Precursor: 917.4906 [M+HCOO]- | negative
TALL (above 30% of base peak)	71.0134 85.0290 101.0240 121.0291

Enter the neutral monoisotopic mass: 872.4922. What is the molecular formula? C48H72O14. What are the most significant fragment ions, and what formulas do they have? 121.0291 C7H5O2-, 101.0240 C4H5O3-, 71.0134 C3H3O2-. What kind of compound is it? Lipids and lipid-like molecules > Prenol lipids > Triterpenoids. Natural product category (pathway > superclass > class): Terpenoids > Triterpenoids. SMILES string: CC1(C)CC(OC(=O)c2ccccc2)C2(CO)C(O)CC3(C)C(=CCC4C5(C)CCC(OC6OCC(O)C(OC7OC(CO)C(O)C(O)C7O)C6O)C(C)(C)C5CCC43C)C2C1. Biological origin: Glochidion eriocarpum. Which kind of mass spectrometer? Orbitrap ID-X. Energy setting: NCE 60.
